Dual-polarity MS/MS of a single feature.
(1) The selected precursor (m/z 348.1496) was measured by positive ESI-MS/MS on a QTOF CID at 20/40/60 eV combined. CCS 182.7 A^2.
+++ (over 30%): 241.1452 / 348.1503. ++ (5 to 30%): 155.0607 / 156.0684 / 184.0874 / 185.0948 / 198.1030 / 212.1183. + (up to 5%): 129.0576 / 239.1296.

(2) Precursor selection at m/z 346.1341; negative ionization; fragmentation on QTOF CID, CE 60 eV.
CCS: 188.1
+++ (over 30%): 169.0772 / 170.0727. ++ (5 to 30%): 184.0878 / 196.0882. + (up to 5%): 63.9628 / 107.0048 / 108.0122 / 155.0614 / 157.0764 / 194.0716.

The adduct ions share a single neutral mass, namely 347.1423 from 348.1496 as [M+H]+; 347.1414 from 346.1341 as [M-H]-.
Suggest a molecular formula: C16H21N5O2S
Can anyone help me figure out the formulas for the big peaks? from the [M-H]- precursor, 196.0882 C12H10N3-; 184.0878 C11H10N3-; 170.0727 C10H8N3-; 169.0772 C11H9N2-; 108.0122 C2H6NO2S-
Output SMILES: O=S(=O)(NCC)N1CCN(c2ccnc(-c3ccccc3)n2)CC1
